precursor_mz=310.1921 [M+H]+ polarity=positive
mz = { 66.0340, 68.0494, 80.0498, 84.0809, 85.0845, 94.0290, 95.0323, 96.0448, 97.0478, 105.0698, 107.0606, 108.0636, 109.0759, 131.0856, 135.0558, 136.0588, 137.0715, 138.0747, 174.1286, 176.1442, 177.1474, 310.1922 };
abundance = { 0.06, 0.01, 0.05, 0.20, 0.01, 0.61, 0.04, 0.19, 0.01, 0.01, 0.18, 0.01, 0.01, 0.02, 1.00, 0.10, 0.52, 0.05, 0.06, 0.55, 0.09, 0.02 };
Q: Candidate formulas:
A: C19H23N3O (+2.3 ppm), C9H21F2N9O (+3.6 ppm), C13H28ClN3O3 (+9.4 ppm), C12H28N3O4P (+10.0 ppm); 16 CHNOPSFCl formulas within 10 ppm
Q: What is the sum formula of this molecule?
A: C19H23N3O
Q: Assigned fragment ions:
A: 176.1442 C12H18N+; 137.0715 C7H9N2O+; 135.0558 C7H7N2O+; 96.0448 C5H6NO+; 84.0809 C5H10N+
Q: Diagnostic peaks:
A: 84.0809 = tetrahydropyridinium (piperidine type)
Q: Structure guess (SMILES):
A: C(=O)(c1cnc(C)nc1C)N1CCC(c2ccc(C)cc2)CC1
Q: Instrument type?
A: Bruker timsTOF Pro 2
Q: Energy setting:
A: 40 eV
Q: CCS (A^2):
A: 185.9
